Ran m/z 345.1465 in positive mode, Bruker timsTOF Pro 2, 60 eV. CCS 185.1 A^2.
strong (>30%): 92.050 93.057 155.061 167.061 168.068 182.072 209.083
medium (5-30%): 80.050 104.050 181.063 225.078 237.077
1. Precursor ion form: [M+H]+
2. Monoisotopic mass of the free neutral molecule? 344.1386
3. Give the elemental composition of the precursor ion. C19H17N6O+
4. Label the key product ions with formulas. 209.083 C12H9N4+; 93.057 C6H7N+; 92.050 C6H6N+
5. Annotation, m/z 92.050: C6H6N+
6. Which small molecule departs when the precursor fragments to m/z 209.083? C7H8N2O
7. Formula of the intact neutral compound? C19H16N6O
8. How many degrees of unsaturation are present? 15
9. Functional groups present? amide; pyridine; pyrazole
10. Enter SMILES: CNC(=O)c1cc(-c2cccnc2)nc2c1cnn2Cc1cccnc1
11. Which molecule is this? N-methyl-6-(pyridin-3-yl)-1-[(pyridin-3-yl)methyl]-1H-pyrazolo[3,4-b]pyridine-4-carboxamide
